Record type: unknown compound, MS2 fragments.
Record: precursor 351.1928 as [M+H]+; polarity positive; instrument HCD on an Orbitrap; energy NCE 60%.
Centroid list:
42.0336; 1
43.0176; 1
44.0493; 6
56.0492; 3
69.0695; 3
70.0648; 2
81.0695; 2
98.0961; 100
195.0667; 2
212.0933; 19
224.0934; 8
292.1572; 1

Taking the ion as [M+H]+, the neutral mass is 351.1928 - 1.0073 = 350.1855 Da.
Entry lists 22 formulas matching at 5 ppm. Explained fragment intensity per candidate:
C19H22N6O 0.0 ppm, 100%
C15H27FN2O6 +0.6 ppm, 99%
C16H31FN2OS2 -1.9 ppm, 100%
C11H26N8O3S +1.9 ppm, 86%
Tied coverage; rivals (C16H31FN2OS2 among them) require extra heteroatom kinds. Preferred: C19H22N6O, 0.0 ppm, RDBE 12.
Going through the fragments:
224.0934 C12H10N5+, loss of C7H13NO
212.0933 C11H10N5+, loss of C8H13NO
98.0961 C6H12N+, loss of C13H11N5O
56.0492 C3H6N+, loss of C16H17N5O
44.0493 C2H6N+, loss of C17H17N5O
Structural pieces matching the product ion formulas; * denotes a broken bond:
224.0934 *CNc1ncnc2c1ncn2-c1ccccc1
212.0933 *Nc1ncnc2c1ncn2-c1ccccc1
98.0961 *CC1CCN(*)CC1
So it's CC(=O)N1CCC(CNc2ncnc3c2ncn3-c2ccccc2)CC1, which fits C19H22N6O.
